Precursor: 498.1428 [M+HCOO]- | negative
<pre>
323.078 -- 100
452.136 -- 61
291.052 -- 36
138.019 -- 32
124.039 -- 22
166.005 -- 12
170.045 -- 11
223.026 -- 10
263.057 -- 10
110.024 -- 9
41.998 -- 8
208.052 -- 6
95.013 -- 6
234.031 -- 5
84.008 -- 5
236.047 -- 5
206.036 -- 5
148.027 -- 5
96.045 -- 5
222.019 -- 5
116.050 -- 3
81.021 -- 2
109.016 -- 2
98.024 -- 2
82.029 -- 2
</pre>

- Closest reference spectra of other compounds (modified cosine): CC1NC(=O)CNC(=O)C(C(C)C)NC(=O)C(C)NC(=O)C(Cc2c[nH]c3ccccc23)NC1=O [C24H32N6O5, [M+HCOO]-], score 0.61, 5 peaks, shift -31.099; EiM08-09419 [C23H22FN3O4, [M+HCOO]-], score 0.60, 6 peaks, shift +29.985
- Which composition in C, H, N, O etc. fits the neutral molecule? C24H24ClN3O4
- Annotate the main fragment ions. 452.136 C24H23ClN3O4-; 323.078 C15H16ClN2O4-; 291.052 C14H12ClN2O3-; 170.045 C7H8NO4-; 166.005 C8H5ClNO-; 124.039 C6H6NO2-; 110.024 C5H4NO2-; 41.998 CNO-
- Assign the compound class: Organic acids and derivatives > Peptidomimetics > Hybrid peptides
- Resolved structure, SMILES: C(c1ccc(Cl)cc1)N1CC(C(=O)NC(Cc2c[nH]c3ccccc23)C(=O)OC)CC1=O
- Instrument: Orbitrap ID-X
- CE: NCE 15/20/60 merged
